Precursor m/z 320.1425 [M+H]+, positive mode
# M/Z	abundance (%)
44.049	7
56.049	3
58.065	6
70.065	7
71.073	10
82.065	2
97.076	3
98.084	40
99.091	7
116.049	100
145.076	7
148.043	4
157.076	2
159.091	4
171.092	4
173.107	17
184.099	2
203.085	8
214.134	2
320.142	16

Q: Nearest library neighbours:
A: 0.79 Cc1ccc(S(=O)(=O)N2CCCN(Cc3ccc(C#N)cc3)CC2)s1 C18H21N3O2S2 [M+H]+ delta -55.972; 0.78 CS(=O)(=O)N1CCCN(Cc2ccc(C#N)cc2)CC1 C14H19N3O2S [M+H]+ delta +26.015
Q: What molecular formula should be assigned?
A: C16H21N3O2S
Q: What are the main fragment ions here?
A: 203.085 C8H15N2O2S+, 173.107 C11H13N2+, 145.076 C9H9N2+, 116.049 C8H6N+, 99.091 C5H11N2+, 98.084 C5H10N2+, 71.073 C4H9N+, 44.049 C2H6N+
Q: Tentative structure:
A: N1(Cc2cccc(C#N)c2)CCCN(S(=O)(=O)C2CC2)CC1
Q: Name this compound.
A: 3-{[4-(cyclopropanesulfonyl)-1,4-diazepan-1-yl]methyl}benzonitrile
Q: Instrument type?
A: Orbitrap ID-X
Q: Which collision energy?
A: NCE 45
